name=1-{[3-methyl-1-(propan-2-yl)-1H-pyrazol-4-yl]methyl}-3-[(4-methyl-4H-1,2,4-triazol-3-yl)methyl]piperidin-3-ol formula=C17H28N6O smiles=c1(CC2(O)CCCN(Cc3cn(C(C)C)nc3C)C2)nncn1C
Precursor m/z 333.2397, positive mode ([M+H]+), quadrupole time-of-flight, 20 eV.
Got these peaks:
95.061|7;137.108|100;209.140|6;333.240|15
Ion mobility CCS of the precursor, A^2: 182.2
